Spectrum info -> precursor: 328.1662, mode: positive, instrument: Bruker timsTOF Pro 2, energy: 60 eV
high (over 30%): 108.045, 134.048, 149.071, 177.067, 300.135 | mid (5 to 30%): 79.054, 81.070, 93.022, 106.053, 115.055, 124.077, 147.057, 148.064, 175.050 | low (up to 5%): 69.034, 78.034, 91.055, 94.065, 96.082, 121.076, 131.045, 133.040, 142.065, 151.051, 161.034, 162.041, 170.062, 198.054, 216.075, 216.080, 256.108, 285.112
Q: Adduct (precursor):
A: [M+H]+
Q: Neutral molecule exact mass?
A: 327.1583
Q: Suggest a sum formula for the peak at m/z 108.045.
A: C6H6NO+
Q: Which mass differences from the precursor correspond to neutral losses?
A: C2H4 (ethylene) to 300.135
Q: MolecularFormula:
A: C18H21N3O3
Q: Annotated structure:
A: c12cc(OC)ccn1c(C(=O)N1CC3(CCC3)C3COCC31)cn2
